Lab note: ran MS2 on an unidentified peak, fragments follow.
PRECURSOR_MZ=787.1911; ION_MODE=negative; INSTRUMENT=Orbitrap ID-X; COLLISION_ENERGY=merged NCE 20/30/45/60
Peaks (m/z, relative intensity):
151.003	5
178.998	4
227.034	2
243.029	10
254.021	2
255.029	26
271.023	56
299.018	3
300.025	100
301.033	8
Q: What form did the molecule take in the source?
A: [M-H]-
Q: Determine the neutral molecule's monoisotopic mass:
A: 788.2011
Q: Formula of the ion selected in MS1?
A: C33H39O22-
Q: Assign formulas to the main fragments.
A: 301.033 C15H9O7-, 300.025 C15H8O7-, 299.018 C15H7O7-, 271.023 C14H7O6-, 255.029 C14H7O5-, 151.003 C7H3O4-
Q: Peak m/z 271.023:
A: C14H7O6-
Q: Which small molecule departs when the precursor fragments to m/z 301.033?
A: C18H30O15
Q: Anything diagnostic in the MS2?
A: 151.003 = flavonoid A-ring RDA ion (1,3A-)
Q: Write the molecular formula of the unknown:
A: C33H40O22
Q: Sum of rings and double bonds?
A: 14
Q: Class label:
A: Flavonoids / Flavonoid glycosides
Q: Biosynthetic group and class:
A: Shikimates and Phenylpropanoids / Flavonoids / Flavonols
Q: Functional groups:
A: phenol; alcohol; glycoside; benzene ring
Q: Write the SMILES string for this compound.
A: OC1C(CO)OC(OC2C(OC3C(Oc4c(-c5ccc(O)c(O)c5)oc5cc(O)cc(O)c5c4=O)OC(CO)C(O)C3O)OC(CO)C(O)C2O)C(O)C1O
Q: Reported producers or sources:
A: Pisum sativum
